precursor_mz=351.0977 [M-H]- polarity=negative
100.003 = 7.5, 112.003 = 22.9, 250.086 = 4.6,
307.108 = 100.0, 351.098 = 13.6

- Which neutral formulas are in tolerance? C15H20F3O4P (-0.4 ppm), C20H17FN2OS (+1.2 ppm), C17H18F2N2O2S (-2.1 ppm), C19H16N2O5 (-2.7 ppm), C14H20Cl2F2N4 (+4.7 ppm); 53 CHNOPSFCl formulas within 5 ppm
- What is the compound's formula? C19H16N2O5
- Which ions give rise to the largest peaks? 307.108 C18H15N2O3-, 250.086 C16H12NO2-, 100.003 C3H2NO3-
- Neutral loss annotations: CO2 (carbon dioxide) to 307.108
- Functional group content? carboxylic acid; amide; benzene ring; pyridine
- Connectivity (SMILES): Cc1nc(C(=O)NCC(=O)O)c(O)c2ccc(Oc3ccccc3)cc12
- Annotated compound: Roxadustat
- Instrument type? Orbitrap ID-X
- Collision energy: NCE 20
